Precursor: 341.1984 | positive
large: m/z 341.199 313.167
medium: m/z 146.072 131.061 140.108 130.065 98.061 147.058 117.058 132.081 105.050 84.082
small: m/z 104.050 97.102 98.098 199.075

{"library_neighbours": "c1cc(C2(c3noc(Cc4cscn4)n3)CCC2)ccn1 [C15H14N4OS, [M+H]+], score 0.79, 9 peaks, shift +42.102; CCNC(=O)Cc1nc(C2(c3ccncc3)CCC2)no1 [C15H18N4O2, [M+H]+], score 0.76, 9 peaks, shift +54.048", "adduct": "[M+H]+", "formula": "C19H24N4O2", "neutral_losses": "C2H4 (ethylene) to 313.167", "groups": "lactam, pyridine", "smiles": "C1(=O)NCCC1(CC(C)C)c1nc(C2(c3ccncc3)CCC2)no1", "instrument": "Bruker timsTOF Pro 2", "collision_energy": "20/40/60 eV combined"}
